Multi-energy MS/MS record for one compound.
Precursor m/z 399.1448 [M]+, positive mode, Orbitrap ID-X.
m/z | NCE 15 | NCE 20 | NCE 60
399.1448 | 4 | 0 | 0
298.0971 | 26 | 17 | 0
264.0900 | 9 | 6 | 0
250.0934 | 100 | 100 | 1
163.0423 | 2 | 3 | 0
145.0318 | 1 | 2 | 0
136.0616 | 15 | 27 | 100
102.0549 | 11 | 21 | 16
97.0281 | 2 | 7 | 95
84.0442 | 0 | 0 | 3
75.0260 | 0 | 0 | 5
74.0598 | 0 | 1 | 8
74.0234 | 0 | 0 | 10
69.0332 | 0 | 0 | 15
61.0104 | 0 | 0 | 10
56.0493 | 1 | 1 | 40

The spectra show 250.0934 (C10H12N5O3+) as the strongest signal at low energy, with 136.0616 (C5H6N5+) taking its place at high energy.
- Annotated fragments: 298.0971 C11H16N5O3S+; 250.0934 C10H12N5O3+; 136.0616 C5H6N5+; 102.0549 C4H8NO2+; 97.0281 C5H5O2+; 74.0234 C2H4NO2+; 69.0332 C4H5O+; 56.0493 C3H6N+
- Which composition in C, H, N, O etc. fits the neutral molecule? C15H23N6O5S+
- Ontology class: Nucleosides, nucleotides, and analogues > 5-deoxyribonucleosides > 5-deoxy-5-thionucleosides
- So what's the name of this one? S-adenosyl-L-methionine
- Suggested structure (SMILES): C[S+](CCC(N)C(=O)O)CC1OC(n2cnc3c(N)ncnc32)C(O)C1O
